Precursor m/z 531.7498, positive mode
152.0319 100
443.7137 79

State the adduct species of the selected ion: [M+H]+. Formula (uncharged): C11H9Br4N3O2. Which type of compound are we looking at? Carboxylic acids and derivatives / Amino acids, peptides, and analogues. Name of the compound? TMCB. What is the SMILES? CN(C)c1nc2c(Br)c(Br)c(Br)c(Br)c2n1CC(=O)O. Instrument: Orbitrap ID-X. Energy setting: NCE 60%.
